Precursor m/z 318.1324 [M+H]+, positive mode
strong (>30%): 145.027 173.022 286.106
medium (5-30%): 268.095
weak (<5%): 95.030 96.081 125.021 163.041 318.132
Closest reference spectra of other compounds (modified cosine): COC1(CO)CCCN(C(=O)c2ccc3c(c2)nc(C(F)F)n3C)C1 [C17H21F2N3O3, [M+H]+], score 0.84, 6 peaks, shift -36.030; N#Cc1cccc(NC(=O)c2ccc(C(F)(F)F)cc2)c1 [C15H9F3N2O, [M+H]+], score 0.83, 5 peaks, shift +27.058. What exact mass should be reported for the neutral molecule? 317.1239. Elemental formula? C15H18F3NO3. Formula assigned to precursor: C15H19F3NO3+. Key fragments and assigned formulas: 286.106 C14H15F3NO2+, 268.095 C14H13F3NO+, 173.022 C8H4F3O+, 145.027 C7H4F3+. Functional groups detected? amide; alcohol; methoxy; benzene ring; piperidine; trifluoromethyl. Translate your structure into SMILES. COC1(CO)CCN(C(=O)c2cccc(C(F)(F)F)c2)CC1. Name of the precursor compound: {4-methoxy-1-[3-(trifluoromethyl)benzoyl]piperidin-4-yl}methanol. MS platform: Bruker timsTOF Pro 2. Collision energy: stepped 20/40/60 eV. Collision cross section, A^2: 171.0.
